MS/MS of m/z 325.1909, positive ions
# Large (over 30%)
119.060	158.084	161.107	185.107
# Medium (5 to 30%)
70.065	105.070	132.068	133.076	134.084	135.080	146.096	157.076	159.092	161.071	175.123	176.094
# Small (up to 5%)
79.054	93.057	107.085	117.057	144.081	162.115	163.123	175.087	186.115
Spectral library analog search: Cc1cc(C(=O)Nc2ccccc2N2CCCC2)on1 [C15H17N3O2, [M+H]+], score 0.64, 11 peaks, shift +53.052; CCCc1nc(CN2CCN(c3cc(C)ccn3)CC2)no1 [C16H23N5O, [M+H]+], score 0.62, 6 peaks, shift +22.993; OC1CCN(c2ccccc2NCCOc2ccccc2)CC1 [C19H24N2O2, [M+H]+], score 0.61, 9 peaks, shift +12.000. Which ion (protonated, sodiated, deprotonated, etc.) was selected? [M+H]+. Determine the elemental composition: C20H24N2O2. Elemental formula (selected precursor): C20H25N2O2+. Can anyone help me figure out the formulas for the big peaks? 185.107 C12H13N2+, 161.107 C10H13N2+, 158.084 C10H10N2+, 146.096 C10H12N+, 119.060 C7H7N2+. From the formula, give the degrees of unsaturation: 10. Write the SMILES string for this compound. Cc1cccc(OCC(=O)Nc2ccccc2N2CCCC2)c1C. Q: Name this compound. 2-(2,3-dimethylphenoxy)-N-(2-pyrrolidin-1-ylphenyl)acetamide. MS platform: Orbitrap ID-X. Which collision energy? NCE 60.
